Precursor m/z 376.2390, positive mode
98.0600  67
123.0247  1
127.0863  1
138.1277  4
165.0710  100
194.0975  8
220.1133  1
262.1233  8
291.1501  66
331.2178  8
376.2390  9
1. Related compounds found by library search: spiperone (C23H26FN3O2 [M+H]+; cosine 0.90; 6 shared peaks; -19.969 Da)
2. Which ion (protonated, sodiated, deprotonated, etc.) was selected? [M+H]+
3. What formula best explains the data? C21H30FN3O2
4. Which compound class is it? Carbonyl compounds
5. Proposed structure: NC(=O)C1(N2CCCCC2)CCN(CCCC(=O)c2ccc(F)cc2)CC1
6. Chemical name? Pipamperone
7. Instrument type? Orbitrap ID-X
8. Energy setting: 30% (normalized)
